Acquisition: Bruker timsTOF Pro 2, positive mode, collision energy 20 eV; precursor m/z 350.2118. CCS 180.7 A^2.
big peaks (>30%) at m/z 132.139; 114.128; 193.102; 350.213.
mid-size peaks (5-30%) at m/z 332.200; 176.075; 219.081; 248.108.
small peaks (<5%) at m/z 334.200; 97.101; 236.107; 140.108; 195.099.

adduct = [M+H]+
neutral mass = 349.2035
neutral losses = H2O (water) to 332.200
formula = C15H31N3O4S
smiles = CCC(CC)C(O)CNC(=O)NCC1CCN(S(C)(=O)=O)CC1
